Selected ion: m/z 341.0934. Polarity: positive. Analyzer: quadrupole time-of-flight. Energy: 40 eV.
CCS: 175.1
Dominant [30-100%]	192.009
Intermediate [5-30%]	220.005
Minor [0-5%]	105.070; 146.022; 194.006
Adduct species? [M+H]+
Monoisotopic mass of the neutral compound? 340.0857
What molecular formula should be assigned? C16H15F3N2OS
Single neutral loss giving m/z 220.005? C8H11N
Putative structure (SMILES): O=C(CSc1ccc(C(F)(F)F)cn1)NCCc1ccccc1
